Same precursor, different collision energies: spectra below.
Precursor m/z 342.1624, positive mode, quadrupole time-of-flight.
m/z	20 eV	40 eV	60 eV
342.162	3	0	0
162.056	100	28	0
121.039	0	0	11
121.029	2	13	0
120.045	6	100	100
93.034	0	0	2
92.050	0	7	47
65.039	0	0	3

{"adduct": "[M+H]+", "fragments": "162.056 C9H8NO2+", "formula": "C19H20FN3O2", "smiles": "CC(=O)Nc1ccc(C(=O)N2CCN(c3ccccc3F)CC2)cc1"}
